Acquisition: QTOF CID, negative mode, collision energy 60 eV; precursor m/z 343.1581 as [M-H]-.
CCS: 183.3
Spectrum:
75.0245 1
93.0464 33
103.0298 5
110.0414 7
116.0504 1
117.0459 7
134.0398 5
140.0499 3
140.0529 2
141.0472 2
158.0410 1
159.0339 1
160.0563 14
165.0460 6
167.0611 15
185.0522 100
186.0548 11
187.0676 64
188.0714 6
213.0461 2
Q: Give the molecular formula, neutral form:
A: C18H21FN4O2
Q: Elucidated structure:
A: CC(C)(C)NC(=O)CNC(=O)c1cccnc1Nc1cccc(F)c1
